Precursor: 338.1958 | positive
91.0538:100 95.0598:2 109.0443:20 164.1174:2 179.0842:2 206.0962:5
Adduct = [M+H]+
Formula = C18H27NO5
Instrument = Orbitrap ID-X
Collision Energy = NCE 60
